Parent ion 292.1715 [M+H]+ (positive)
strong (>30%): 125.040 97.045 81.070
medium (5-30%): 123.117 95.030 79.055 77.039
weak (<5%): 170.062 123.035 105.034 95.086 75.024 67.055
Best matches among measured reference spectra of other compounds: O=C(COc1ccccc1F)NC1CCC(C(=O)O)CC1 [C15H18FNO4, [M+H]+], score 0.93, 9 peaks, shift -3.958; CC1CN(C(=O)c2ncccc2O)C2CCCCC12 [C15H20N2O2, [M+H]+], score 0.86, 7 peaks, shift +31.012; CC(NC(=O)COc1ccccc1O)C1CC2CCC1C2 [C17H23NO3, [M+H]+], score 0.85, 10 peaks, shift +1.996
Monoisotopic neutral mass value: 291.1635
Formula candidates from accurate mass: C17H22FNO2 (+2.6 ppm), C7H20F3N7O2 (+4.0 ppm), C12H23ClFN5 (+5.6 ppm), C10H19F2N7O (+7.9 ppm); 13 CHNOPSFCl formulas within 10 ppm
What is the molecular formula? C17H22FNO2
What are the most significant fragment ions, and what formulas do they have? 125.040 C7H6FO+; 123.117 C9H15+; 97.045 C6H6F+; 95.030 C6H4F+; 81.070 C6H9+; 77.039 C6H5+
Connectivity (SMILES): CC(NC(=O)COc1ccccc1F)C1CC2CCC1C2
Instrument: Bruker timsTOF Pro 2
Collision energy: 40 eV
Collision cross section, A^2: 170.2
